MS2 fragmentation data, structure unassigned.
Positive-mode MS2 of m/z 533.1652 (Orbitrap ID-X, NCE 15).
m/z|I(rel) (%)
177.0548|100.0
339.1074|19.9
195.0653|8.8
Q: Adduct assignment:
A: [M+H-H2O]+
Q: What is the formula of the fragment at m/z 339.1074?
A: C16H19O8+
Q: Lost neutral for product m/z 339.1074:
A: C10H10O4
Q: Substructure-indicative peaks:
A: 177.0548 = feruloyl acylium
Q: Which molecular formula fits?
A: C26H30O13
Q: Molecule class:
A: Phenylpropanoids and polyketides > Cinnamic acids and derivatives > Hydroxycinnamic acids and derivatives
Q: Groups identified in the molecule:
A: ester, lactone, phenol, alcohol, methoxy, benzene ring
Q: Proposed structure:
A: C=CC1C(OC2OC(CO)C(O)C(OC(=O)C=Cc3ccc(O)c(OC)c3)C2O)OC=C2C(=O)OCCC21O
